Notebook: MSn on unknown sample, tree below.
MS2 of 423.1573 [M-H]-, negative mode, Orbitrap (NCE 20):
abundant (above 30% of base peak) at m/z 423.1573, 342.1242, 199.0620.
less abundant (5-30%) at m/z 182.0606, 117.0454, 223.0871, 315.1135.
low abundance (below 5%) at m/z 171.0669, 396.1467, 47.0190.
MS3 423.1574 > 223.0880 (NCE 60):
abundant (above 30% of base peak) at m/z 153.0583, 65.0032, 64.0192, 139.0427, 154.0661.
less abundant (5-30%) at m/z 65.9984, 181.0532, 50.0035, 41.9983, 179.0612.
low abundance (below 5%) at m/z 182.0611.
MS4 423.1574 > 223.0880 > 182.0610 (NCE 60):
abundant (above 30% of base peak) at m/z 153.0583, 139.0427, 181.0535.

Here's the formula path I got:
C24H19N6O2- -(C10H8N4O)-> C14H11N2O- -(C2H3N)-> C12H8NO-
formula	C24H20N6O2
smiles	o1nc(C)c2c(C(=O)NCc3nncn3-c3ccccc3)cc(-c3ccc(C)cc3)nc12
